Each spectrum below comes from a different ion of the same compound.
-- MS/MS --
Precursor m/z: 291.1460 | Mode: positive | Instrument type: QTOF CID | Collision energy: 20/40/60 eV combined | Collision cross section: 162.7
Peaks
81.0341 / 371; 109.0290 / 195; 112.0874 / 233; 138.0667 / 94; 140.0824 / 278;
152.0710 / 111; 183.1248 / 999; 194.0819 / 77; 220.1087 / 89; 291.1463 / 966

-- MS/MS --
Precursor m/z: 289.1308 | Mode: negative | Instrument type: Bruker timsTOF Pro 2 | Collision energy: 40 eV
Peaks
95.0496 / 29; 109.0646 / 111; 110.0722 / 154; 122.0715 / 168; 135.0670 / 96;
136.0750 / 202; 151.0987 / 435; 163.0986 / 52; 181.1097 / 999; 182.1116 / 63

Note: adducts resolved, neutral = 290.1387 from 291.1460 as [M+H]+, 290.1381 from 289.1308 as [M-H]-.
- Composition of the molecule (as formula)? C14H18N4O3
- Note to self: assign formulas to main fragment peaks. from the [M+H]+ precursor, 183.1248 C8H15N4O+; 140.0824 C6H10N3O+; 112.0874 C5H10N3+; 109.0290 C6H5O2+; 81.0341 C5H5O+
- Suggested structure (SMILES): CCc1n[nH]c(C2CN(C(=O)Cc3ccoc3)CCO2)n1
